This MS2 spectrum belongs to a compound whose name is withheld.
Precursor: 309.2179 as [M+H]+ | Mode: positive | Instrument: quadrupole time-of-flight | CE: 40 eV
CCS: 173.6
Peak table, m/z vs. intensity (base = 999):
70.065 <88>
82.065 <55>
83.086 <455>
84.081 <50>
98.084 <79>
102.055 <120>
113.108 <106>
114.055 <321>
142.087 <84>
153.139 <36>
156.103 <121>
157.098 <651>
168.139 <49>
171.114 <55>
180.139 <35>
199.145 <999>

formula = C17H28N2O3
groups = lactone; amide; tertiary amine
smiles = CC1CC(N2CCCN(C(=O)CC3CCCC3)CC2)C(=O)O1
